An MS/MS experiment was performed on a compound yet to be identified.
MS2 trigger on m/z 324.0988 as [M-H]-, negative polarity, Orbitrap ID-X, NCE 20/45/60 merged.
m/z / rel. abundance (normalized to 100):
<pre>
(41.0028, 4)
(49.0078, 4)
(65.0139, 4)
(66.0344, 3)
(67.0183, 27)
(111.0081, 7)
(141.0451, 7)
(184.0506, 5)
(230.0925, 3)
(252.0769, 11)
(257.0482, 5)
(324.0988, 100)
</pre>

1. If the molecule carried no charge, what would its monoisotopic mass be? 325.1063
2. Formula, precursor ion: C17H14N3O4-
3. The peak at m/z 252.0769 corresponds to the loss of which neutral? C3H4O2
4. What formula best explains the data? C17H15N3O4
5. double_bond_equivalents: 12
6. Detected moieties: ester, amide, benzene ring, furan, pyrazole
7. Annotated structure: CCOC(=O)c1cnn(-c2ccccc2)c1NC(=O)c1ccco1
